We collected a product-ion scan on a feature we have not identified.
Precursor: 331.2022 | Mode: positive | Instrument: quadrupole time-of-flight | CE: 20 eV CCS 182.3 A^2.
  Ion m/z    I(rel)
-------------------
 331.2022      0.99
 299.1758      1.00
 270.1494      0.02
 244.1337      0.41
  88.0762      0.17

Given [M+H]+, one obtains M = 331.2022 - 1.0073 = 330.1949 Da.
Candidate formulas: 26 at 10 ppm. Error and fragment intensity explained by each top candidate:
C11H28ClFN6O2 +0.9 ppm, 100%
C19H26N2O3 +1.8 ppm, 100%
C9H24F2N8O3 +3.0 ppm, 100%
C14H27ClN6O +4.4 ppm, 100%
Parsimony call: C19H26N2O3 (+1.8 ppm, RDBE 8) beats C9H24F2N8O3, which covers the fragments equally but needs more heteroatom kinds.
Fragment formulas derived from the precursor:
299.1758 C18H23N2O2+, loss of methanol (CH4O)
244.1337 C15H18NO2+, loss of C4H9NO
88.0762 C4H10NO+, loss of C15H17NO2
Formula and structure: C19H26N2O3; COCCN1CC(C(=O)N2CCC(Cc3ccccc3)C2)CC1=O
